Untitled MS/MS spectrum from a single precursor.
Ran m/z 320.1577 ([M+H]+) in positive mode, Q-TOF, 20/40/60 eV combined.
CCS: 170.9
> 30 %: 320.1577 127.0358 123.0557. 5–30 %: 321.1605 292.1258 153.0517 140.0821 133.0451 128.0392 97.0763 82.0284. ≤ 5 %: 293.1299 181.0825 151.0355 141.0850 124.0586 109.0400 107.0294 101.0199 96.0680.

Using [M+H]+, the arithmetic 320.1577 - 1.0073 gives 319.1504 Da for M.
Of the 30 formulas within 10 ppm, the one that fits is C17H19F2N3O (+2.5 ppm, RDBE 9).
So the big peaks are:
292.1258 C15H16F2N3O+, loss of ethylene (C2H4)
181.0825 C11H11F2+, loss of C6H9N3O
153.0517 C9H7F2+, loss of C8H13N3O
140.0821 C6H10N3O+, loss of C11H10F2
133.0451 C9H6F+, loss of C8H14FN3O
127.0358 C7H5F2+, loss of C10H15N3O
123.0557 C6H7N2O+, loss of C11H13F2N
97.0763 C5H9N2+, loss of C12H11F2NO
Fragmentation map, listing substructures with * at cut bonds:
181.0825 *CC1(c2c(F)cccc2F)CCC1
140.0821 *NC(=O)c1cn(C)nc1C
123.0557 *C(=O)c1cn(C)nc1C
97.0763 *c1cn(C)nc1C
The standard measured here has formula C17H19F2N3O and structure Cc1nn(C)cc1C(=O)NCC1(c2c(F)cccc2F)CCC1.
